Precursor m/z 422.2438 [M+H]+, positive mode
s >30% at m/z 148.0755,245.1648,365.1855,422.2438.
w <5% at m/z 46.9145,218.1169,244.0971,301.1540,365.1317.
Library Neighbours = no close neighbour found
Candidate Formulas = C25H31N3O3 (0.0 ppm), C17H32F5N3O3 (+0.3 ppm), C12H30F3N9O4 (-1.8 ppm), C18H36FN5OS2 (+4.7 ppm); 33 CHNOPSFCl formulas within 5 ppm
Formula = C25H31N3O3
Precursor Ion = C25H32N3O3+
Smiles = CN(C)c1ccc(C(=O)N2CCCC(COc3ccc(C(=O)NC4CC4)cc3)C2)cc1
Name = N-CYCLOPROPYL-4-({1-[4-(DIMETHYLAMINO)BENZOYL]PIPERIDIN-3-YL}METHOXY)BENZAMIDE
Instrument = Orbitrap ID-X
Collision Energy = NCE 20%
